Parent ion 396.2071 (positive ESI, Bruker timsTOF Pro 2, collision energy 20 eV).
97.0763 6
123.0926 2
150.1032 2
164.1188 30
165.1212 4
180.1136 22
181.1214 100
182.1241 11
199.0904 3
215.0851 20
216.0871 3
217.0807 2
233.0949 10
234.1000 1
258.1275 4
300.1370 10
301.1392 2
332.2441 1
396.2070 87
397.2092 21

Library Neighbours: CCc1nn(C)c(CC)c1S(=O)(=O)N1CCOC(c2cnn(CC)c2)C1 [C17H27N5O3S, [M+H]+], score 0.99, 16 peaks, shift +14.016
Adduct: [M+H]+
Candidate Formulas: C18H29N5O3S (+1.8 ppm), C16H31F2N5S2 (+2.4 ppm), C16H34N3O4PS (-2.4 ppm), C15H27F2N5O5 (+4.5 ppm), C13H27ClFN9O2 (+9.6 ppm); 62 CHNOPSFCl formulas within 10 ppm
Formula: C18H29N5O3S
Rdbe: 7
Groups: sulfonamide, morpholine, pyrazole
Name: 4-{[3,5-dimethyl-1-(2-methylpropyl)-1H-pyrazol-4-yl]sulfonyl}-2-(1-ethyl-1H-pyrazol-4-yl)morpholine
Smiles: S(=O)(=O)(c1c(C)nn(CC(C)C)c1C)N1CCOC(c2cnn(CC)c2)C1
